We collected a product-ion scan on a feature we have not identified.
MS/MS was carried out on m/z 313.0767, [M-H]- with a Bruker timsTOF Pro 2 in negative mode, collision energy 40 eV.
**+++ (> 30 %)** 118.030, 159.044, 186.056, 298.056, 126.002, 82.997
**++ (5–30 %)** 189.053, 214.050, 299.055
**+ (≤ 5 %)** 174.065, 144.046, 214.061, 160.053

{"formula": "C15H14N4O2S", "smiles": "c1(OC)ccc(-c2nc(CNC(=O)c3cccs3)n[nH]2)cc1"}
